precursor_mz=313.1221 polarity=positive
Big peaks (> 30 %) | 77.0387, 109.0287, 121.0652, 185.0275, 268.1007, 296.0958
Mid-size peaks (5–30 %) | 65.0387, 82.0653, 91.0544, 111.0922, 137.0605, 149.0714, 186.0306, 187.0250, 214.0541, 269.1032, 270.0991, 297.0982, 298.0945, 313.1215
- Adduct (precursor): [M+H]+
- From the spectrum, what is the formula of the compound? C14H20N2O4S
- Which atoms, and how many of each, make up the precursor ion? C14H21N2O4S+
- Annotated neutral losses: H3N (ammonia) to 296.0958; CH3NO (formamide (or NH3 + CO)) to 268.1007
- Which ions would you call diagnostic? 77.0387 = phenyl
- Which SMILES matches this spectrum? CCOc1ccc(S(=O)(=O)N2CCC(C(N)=O)CC2)cc1
- Instrument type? Bruker timsTOF Pro 2
- Collision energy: stepped 20/40/60 eV
- Collision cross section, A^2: 169.4
